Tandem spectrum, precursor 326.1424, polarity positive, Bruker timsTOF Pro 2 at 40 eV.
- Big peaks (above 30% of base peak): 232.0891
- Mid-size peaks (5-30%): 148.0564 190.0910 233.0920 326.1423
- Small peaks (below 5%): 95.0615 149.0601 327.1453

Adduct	[M+H]+
Formula	C17H16FN5O
Smiles	Cc1cnc(C(=O)NCc2ccc(-n3ccnc3C)c(F)c2)cn1
